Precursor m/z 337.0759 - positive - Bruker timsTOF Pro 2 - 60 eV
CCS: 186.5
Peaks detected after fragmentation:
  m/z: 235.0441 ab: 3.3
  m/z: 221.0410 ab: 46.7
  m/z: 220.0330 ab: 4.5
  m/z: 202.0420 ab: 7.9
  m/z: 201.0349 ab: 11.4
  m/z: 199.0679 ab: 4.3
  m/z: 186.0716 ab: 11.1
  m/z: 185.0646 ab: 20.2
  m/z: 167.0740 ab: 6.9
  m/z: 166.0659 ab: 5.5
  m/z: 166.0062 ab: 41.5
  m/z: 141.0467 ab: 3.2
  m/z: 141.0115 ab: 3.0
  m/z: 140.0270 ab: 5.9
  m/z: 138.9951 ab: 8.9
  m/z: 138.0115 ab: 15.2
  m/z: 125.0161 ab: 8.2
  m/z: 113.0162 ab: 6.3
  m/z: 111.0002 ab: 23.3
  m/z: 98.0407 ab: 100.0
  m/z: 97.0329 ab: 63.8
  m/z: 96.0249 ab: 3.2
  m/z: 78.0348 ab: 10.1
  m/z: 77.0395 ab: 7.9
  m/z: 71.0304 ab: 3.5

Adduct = [M+H]+
Formula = C16H14ClFN2O3
Smiles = CCOC(=O)C(NC(=O)c1ccncc1F)c1ccc(Cl)cc1
